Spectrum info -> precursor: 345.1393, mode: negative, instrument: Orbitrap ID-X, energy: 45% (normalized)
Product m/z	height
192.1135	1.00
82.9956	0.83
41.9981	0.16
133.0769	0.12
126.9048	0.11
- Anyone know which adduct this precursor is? [M-H]-
- If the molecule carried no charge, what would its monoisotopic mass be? 346.1463
- Possible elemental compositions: C17H22N4O2S (+0.7 ppm), C11H28Cl2N6S (-2.2 ppm), C9H26N6O4S2 (+2.5 ppm), C22H19FN2O (-4.5 ppm), C16H26O6S (+4.5 ppm); 33 CHNOPSFCl formulas within 5 ppm
- Molecular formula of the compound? C17H22N4O2S
- Can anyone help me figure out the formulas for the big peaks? 192.1135 C10H14N3O-; 82.9956 C4H3S-; 41.9981 CNO-
- Do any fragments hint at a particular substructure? 41.9981 = cyanate
- SMILES: O=C(CN1CCc2[nH]cnc2C12CCOCC2)NCc1cccs1
